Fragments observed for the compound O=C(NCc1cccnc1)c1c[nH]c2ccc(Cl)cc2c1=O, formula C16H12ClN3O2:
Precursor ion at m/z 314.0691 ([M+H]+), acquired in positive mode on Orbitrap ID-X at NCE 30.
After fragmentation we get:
# S (>30%)
109.0759 [C6H9N2+]
# M (5-30%)
92.0493 [C6H6N+]	206.0004 [C10H5ClNO2+]	314.0693 [C16H13ClN3O2+]
